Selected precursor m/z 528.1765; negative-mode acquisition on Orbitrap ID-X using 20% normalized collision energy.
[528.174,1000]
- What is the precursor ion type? [M-H]-
- Neutral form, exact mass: 529.1838
- Neutral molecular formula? C28H22F3N7O
- Elemental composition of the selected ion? C28H21F3N7O-
